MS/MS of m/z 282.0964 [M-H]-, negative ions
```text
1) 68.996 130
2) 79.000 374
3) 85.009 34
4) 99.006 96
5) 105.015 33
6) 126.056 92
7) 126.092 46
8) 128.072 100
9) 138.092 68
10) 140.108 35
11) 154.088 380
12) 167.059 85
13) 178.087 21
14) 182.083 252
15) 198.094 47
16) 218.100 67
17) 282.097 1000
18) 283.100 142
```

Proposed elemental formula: C11H16F3NO4. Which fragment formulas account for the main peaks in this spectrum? 167.059 C8H9NO3-; 154.088 C8H12NO2-; 138.092 C8H12NO-; 128.072 C6H10NO2-; 126.056 C6H8NO2-; 99.006 C2H2F3O-; 79.000 C2HF2O-; 68.996 CF3-. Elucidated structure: O(CC(F)(F)F)C(C)C(=O)N1CCCCC1C(=O)O. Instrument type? Bruker timsTOF Pro 2. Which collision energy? stepped 20/40/60 eV. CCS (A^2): 159.3.
